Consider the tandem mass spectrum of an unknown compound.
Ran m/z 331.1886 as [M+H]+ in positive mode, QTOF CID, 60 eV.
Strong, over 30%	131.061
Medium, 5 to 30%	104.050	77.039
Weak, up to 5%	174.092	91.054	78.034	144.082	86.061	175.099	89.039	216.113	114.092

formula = C16H22N6O2
smiles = CN(CCN1CCOCC1)C(=O)Cc1ccc(-n2cnnn2)cc1
